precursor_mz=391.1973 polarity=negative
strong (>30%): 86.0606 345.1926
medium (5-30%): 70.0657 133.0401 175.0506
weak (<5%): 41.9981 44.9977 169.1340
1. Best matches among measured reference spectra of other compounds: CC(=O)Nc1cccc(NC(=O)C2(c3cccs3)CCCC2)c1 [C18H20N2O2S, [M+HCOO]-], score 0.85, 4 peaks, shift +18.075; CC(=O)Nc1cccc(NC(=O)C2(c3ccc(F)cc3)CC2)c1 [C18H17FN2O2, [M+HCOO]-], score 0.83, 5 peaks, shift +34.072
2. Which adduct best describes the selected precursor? [M+HCOO]-
3. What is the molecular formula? C18H26N4O3
4. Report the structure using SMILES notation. CC(=O)Nc1cccc(NC(=O)N2CCCN(C(=O)C(C)C)CC2)c1
5. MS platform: Orbitrap ID-X
6. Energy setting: NCE 15/20/60 merged
